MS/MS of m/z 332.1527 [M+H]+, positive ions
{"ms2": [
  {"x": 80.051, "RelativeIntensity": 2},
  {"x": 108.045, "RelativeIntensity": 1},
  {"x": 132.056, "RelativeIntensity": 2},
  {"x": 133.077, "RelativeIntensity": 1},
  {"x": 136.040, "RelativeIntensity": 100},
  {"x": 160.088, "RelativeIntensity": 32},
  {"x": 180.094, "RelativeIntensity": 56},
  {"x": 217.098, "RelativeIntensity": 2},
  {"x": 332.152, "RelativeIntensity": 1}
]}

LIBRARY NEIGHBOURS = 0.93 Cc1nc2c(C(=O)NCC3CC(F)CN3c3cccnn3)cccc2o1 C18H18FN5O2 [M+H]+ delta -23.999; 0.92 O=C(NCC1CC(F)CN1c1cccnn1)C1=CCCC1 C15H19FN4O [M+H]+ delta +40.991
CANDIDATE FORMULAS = C11H21F4N5S (+0.1 ppm), C16H18FN5O2 (+2.9 ppm), C11H19ClFN9 (+5.5 ppm), C12H24ClF2N3O3 (-6.0 ppm), C12H27Cl2N3O3 (+7.5 ppm); 44 CHNOPSFCl formulas within 10 ppm
FORMULA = C16H18FN5O2
SMILES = Cn1cccc(C(=O)NCC2CC(F)CN2c2cccnn2)c1=O
INSTRUMENT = Bruker timsTOF Pro 2
COLLISION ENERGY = 40 eV
CCS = 175.2
